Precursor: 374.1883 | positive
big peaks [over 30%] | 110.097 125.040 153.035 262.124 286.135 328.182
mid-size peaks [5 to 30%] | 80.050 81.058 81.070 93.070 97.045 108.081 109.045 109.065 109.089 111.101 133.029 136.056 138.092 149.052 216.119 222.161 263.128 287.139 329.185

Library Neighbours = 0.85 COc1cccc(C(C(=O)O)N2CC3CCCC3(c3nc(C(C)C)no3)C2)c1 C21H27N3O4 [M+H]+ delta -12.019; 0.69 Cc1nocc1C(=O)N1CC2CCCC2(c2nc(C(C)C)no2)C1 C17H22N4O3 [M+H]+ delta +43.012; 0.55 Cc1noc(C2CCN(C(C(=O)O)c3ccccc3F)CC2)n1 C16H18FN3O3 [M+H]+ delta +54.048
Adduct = [M+H]+
Formula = C20H24FN3O3
Rdbe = 10
Smiles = CC(C)c1noc(C23CCCC2CN(C(C(=O)O)c2ccccc2F)C3)n1
Instrument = Bruker timsTOF Pro 2
Collision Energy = 40 eV
Ccs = 186.2
